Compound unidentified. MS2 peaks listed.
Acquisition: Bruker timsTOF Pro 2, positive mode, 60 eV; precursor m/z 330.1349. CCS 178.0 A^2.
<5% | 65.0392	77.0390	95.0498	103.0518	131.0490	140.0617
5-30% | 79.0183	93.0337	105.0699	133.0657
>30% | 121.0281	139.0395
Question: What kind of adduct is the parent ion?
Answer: [M+H]+
Question: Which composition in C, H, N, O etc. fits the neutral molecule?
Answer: C18H19NO5
Question: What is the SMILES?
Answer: Cc1oc(CN(C)C(=O)C2COc3ccccc3C2)cc1C(=O)O
